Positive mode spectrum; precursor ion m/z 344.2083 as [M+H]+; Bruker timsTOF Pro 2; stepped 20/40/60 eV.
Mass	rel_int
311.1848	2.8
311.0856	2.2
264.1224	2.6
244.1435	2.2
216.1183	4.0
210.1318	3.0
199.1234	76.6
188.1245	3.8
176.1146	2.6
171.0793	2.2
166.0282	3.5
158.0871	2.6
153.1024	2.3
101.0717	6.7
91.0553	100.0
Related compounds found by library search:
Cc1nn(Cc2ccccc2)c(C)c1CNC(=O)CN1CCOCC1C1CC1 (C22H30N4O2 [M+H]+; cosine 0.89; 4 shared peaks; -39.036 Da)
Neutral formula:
C18H25N5O2
State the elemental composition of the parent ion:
C18H26N5O2+
Annotated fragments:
199.1234 C13H15N2+, 101.0717 C4H9N2O+, 91.0553 C7H7+
Inferred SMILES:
Cc1nn(Cc2ccccc2)c(C)c1CNC(=O)CN(C)CC(N)=O
